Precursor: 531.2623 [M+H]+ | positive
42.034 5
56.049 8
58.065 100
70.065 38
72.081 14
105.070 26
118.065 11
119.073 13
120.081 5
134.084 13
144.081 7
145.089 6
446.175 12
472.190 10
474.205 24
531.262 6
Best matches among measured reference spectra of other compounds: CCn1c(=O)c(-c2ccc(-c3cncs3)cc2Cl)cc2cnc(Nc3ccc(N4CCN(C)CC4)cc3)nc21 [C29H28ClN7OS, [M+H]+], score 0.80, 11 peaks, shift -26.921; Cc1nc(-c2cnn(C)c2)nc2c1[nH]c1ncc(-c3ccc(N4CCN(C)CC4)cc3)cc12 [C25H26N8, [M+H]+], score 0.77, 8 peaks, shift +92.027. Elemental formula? C31H30N8O. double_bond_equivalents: 21. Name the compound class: Diazinanes / Piperazines. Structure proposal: Cc1cccc(C)c1-n1c(=O)c2cnc(Nc3ccc(N4CCN(C)CC4)cc3)nc2n2c3ccccc3nc12. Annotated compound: Lck Inhibitor. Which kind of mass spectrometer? Orbitrap ID-X. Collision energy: 60% (normalized).
